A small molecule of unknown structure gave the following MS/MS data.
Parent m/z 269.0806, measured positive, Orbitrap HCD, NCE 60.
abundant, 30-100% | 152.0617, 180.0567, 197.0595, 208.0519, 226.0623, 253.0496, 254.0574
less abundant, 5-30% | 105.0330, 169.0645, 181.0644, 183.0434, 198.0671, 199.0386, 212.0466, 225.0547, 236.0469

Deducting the [M+H]+ adduct from the precursor gives 269.0806 - 1.0073 = 268.0733 Da.
We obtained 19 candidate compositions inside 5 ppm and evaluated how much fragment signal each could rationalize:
C16H12O4 -0.9 ppm, 100%
C7H14FN4O4P -1.3 ppm, 91%
C8H14ClFN4O3 -1.9 ppm, 72%
Fragments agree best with C16H12O4, which has 11 rings plus double bonds and a -0.9 ppm error.
Peak-by-peak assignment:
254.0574 C15H10O4+, loss of a methyl radical (CH3)
253.0496 C15H9O4+, loss of CH4
226.0623 C14H10O3+, loss of C2H3O
225.0547 C14H9O3+, loss of C2H4O
208.0519 C14H8O2+, loss of C2H5O2
197.0595 C13H9O2+, loss of C3H4O2
180.0567 C13H8O+, loss of C3H5O3
Final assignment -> Rubiadin 1-methyl ether, C16H12O4, COc1c(C)c(O)cc2c1C(=O)c1ccccc1C2=O
Natural-product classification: Polyketides > Polycyclic aromatic polyketides > Anthraquinones and anthrones
